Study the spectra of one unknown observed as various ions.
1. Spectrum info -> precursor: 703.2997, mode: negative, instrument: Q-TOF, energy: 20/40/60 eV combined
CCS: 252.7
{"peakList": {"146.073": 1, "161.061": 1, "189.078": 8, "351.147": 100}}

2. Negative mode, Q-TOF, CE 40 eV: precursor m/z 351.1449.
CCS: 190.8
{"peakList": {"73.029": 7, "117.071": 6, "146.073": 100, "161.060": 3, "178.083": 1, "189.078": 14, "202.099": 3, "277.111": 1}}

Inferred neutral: 352.1535 from 703.2997 as [2M-H]-, 352.1522 from 351.1449 as [M-H]-
1. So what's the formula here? C19H20N4O3
2. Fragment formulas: from the [M-H]- precursor, 189.078 C9H9N4O-, 161.060 C10H9O2-, 146.073 C8H8N3-, 117.071 C9H9-, 73.029 C3H5O2-
3. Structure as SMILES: n1c(C)cc2ncc(C(=O)NC(c3ccccc3)C(C)C(=O)O)c(C)n12
